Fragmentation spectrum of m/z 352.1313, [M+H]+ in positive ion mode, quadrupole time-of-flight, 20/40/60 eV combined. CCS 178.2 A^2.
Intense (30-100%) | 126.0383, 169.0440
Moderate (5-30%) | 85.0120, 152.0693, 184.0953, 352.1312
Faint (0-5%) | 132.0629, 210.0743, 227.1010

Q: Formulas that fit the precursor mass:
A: C11H22ClN7O2S (-1.1 ppm), C14H20F3N3O2S (+3.4 ppm), C19H23ClFNS (+4.7 ppm), C9H21ClF3N7S (+5.8 ppm), C18H23Cl2N3 (-8.2 ppm); 75 CHNOPSFCl formulas within 10 ppm
Q: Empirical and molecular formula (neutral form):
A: C14H20F3N3O2S
Q: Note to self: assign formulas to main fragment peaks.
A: 184.0953 C7H13F3NO+; 152.0693 C6H9F3N+; 132.0629 C6H8F2N+
Q: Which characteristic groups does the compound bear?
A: methoxy; urea; piperidine; thiazole; trifluoromethyl
Q: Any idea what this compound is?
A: 4-methoxy-N-[1-(2-methyl-1,3-thiazol-4-yl)ethyl]-4-(trifluoromethyl)piperidine-1-carboxamide
Q: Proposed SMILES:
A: COC1(C(F)(F)F)CCN(C(=O)NC(C)c2csc(C)n2)CC1
